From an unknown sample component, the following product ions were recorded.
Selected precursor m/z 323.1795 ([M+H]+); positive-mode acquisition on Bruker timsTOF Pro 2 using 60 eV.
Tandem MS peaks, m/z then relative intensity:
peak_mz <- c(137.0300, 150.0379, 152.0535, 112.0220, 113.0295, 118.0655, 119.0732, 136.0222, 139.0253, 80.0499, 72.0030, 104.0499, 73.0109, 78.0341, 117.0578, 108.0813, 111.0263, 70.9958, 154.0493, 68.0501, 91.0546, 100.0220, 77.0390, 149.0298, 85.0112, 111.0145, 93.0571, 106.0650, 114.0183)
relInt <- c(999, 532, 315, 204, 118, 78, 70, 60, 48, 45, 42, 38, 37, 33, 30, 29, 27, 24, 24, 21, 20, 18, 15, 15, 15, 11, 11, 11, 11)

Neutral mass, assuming [M+H]+: 323.1795 - 1.0073 = 322.1722 Da.
29 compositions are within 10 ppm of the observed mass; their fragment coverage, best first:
C17H26N2O2S +2.2 ppm, 95%
C10H23FN8OS +7.0 ppm, 71%
C12H24F2N6S -9.0 ppm, 71%
Fragment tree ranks C17H26N2O2S first (+2.2 ppm, RDBE 6).
Sub-formulas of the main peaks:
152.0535 C8H10NS+, loss of C9H17NO2
150.0379 C8H8NS+, loss of C9H19NO2
137.0300 C7H7NS+, loss of C10H20NO2
136.0222 C7H6NS+, loss of C10H21NO2
119.0732 C8H9N+, loss of C9H18NO2S
113.0295 C5H7NS+, loss of C12H20NO2
112.0220 C5H6NS+, loss of C12H21NO2
Which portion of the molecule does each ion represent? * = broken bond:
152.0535 *C(c1nc(C)cs1)C1CC1
150.0379 *C(c1nc(C)cs1)C1CC1
137.0300 *c1csc(C(*)C2CC2)n1
136.0222 *c1csc(C(*)C2CC2)n1
Our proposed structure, N(C(=O)COC1CCCC(C)C1)C(c1nc(C)cs1)C1CC1, matches the formula C17H26N2O2S.
